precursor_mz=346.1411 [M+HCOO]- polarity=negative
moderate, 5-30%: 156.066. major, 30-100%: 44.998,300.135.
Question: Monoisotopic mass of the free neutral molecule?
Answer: 301.1426
Question: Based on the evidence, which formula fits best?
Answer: C16H19N3O3
Question: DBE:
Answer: 9
Question: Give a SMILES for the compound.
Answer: O=C(NCC(O)c1ccc(-n2cccn2)cc1)C1CCOC1
Question: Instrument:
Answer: Orbitrap ID-X
Question: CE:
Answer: 20% (normalized)
